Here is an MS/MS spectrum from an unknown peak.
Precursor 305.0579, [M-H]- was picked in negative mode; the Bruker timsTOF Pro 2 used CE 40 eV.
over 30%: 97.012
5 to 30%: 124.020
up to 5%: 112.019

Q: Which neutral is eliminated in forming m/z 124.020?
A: C6H9F2NOS
Q: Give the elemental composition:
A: C12H13F3N2O2S
Q: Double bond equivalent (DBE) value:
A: 6
Q: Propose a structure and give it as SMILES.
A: Cc1ccc(C(=O)NC2CC(=O)N(CC(F)(F)F)C2)s1
